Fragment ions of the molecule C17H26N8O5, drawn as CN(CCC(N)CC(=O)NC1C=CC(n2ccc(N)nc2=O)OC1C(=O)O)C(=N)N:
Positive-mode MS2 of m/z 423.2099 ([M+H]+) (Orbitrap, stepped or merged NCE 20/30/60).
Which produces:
312.1664;100 / 163.1116;98 / 345.1688;85 / 81.0332;76 / 74.0710;43 / 112.0867;31 / 222.0762;31
